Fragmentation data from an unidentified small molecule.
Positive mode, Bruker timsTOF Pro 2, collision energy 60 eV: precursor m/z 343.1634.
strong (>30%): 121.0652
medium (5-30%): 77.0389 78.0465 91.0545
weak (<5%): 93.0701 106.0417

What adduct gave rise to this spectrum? [M+H]+. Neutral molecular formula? C17H21F3N2O2. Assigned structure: COc1ccc(CN(C(=O)C2CNCC2C(F)(F)F)C2CC2)cc1.
